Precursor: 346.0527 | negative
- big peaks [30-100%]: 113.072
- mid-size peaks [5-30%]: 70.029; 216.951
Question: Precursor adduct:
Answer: [M-H]-
Question: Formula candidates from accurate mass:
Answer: C14H16Cl2FN3O2 (-1.1 ppm), C15H19ClFNOS2 (+5.5 ppm), C9H18FN3O6S2 (-6.1 ppm), C9H15F6NO4S (-7.6 ppm), C10H20Cl2N3O4P (+9.0 ppm); 104 CHNOPSFCl formulas within 10 ppm
Question: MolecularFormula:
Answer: C14H16Cl2FN3O2
Question: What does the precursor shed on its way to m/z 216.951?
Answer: C6H13N2O
Question: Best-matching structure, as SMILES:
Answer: CC(NC(=O)N1CCC(C(N)=O)C1)c1cc(F)c(Cl)cc1Cl
Question: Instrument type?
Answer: Bruker timsTOF Pro 2
Question: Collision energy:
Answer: 40 eV
Question: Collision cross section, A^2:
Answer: 176.2
